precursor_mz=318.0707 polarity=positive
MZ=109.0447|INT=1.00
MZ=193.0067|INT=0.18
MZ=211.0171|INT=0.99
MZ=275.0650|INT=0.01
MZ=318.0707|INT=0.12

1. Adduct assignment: [M+H]+
2. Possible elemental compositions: C15H12FN3O2S (0.0 ppm), C15H9F6N (-1.6 ppm), C12H10F3N3O4 (+3.4 ppm); 33 CHNOPSFCl formulas within 5 ppm
3. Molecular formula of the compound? C15H12FN3O2S
4. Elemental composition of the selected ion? C15H13FN3O2S+
5. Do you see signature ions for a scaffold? 109.0447 = fluorobenzyl
6. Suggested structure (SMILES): c1nc2sc(C)cn2c(=O)c1C(=O)NCc1ccc(F)cc1
7. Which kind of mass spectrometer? Orbitrap ID-X
8. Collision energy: 20% (normalized)
